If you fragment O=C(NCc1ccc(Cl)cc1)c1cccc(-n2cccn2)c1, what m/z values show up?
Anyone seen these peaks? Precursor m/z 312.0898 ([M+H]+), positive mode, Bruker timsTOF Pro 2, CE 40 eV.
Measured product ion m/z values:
SHORT at m/z 99.000; 143.060 [C9H7N2+]; 171.055 [C10H7N2O+].
MEDIUM at m/z 89.039 [C7H5+].
TALL at m/z 125.016 [C7H6Cl+].
